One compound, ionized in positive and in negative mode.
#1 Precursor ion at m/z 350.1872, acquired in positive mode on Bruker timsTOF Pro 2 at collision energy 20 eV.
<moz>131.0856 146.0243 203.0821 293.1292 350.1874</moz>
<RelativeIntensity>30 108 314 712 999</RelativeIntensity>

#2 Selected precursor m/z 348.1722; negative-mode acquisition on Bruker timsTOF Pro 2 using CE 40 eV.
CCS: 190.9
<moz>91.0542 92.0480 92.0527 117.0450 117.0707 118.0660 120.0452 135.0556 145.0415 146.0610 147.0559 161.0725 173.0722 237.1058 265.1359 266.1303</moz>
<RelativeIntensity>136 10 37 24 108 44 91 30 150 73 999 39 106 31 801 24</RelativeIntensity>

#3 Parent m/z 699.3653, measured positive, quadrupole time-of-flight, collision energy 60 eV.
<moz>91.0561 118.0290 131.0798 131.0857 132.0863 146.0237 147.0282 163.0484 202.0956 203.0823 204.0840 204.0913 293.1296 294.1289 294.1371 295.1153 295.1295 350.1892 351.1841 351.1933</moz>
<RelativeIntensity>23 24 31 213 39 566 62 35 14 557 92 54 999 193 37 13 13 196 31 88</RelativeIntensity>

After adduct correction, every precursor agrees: 349.1799 from 350.1872 as [M+H]+, 349.1795 from 348.1722 as [M-H]-, 349.1790 from 699.3653 as [2M+H]+.
Composition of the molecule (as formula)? C21H23N3O2. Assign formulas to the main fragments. from the [2M+H]+ precursor, 293.1296 C18H17N2O2+; 203.0823 C11H11N2O2+; 163.0484 C8H7N2O2+; 146.0237 C8H4NO2+; 131.0857 C10H11+. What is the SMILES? O=C(Nc1cccc(C(=O)N2CC(Cc3ccccc3)C2)c1)NC1CC1. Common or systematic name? 1-[3-(3-benzylazetidine-1-carbonyl)phenyl]-3-cyclopropylurea.
